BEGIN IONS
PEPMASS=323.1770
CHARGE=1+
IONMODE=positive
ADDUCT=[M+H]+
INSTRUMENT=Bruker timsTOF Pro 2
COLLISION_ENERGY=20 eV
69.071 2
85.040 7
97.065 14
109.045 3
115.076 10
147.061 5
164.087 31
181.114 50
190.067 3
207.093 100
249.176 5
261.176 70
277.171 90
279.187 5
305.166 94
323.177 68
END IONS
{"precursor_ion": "C17H24FN2O3+", "fragments": "305.166 C17H22FN2O2+; 277.171 C16H22FN2O+; 207.093 C11H12FN2O+", "formula": "C17H23FN2O3", "rdbe": "7", "smiles": "CCC(CC)(C(=O)O)C(=O)N1CC(N)C(c2cccc(F)c2)C1"}
